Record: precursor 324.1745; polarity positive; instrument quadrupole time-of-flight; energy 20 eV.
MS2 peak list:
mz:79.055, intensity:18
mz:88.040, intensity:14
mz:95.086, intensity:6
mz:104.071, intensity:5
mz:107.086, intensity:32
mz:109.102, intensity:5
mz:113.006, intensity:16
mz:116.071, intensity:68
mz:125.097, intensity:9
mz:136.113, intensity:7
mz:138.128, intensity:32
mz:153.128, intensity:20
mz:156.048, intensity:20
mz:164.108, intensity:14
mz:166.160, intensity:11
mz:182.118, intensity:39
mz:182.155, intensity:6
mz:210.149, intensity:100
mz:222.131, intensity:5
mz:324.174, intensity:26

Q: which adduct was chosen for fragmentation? [M+H]+. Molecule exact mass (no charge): 323.1667. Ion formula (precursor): C16H26N3O2S+. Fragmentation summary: 210.149 C12H20NO2+, 182.118 C10H16NO2+, 153.128 C10H17O+, 138.128 C9H16N+, 107.086 C8H11+. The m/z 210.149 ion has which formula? C12H20NO2+. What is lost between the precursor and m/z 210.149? C4H6N2S. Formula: C16H25N3O2S. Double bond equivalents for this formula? 6. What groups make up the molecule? amide. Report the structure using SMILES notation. CCOC1CC(N(C)C(=O)c2snnc2CC)C12CCCC2. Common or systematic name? N-{3-ethoxyspiro[3.4]octan-1-yl}-4-ethyl-N-methyl-1,2,3-thiadiazole-5-carboxamide.
